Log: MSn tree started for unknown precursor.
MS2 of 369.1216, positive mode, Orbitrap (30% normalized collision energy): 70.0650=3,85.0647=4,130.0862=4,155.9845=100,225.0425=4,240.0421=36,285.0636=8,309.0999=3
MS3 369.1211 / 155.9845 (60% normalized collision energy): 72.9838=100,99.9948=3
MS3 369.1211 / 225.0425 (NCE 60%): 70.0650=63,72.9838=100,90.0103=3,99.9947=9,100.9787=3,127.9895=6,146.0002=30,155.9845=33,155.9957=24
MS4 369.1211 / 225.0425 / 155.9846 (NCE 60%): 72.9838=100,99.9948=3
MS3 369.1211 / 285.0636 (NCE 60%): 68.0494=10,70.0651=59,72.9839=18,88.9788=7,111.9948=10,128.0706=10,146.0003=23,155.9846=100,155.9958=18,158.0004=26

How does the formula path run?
C17H22ClN2O5+, minus C11H19NO3 gives C6H3ClNO2+
C17H22ClN2O5+, minus C7H12O3 gives C10H10ClN2O2+, minus C4H7N gives C6H3ClNO2+
C17H22ClN2O5+, minus C5H8O gives C12H14ClN2O4+
- Adduct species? [M+H]+
- From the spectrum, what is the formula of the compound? C17H21ClN2O5
- Assigned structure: COC(=O)C1CCCN1C(=O)c1cnc(OC2CCOCC2)c(Cl)c1
